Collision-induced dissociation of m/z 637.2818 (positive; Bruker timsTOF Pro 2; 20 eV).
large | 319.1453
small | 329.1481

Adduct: [2M+H]+
Neutral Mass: 318.1380
Formula: C17H19FN2O3
Fragments: 319.1453 C17H20FN2O3+
Rdbe: 9
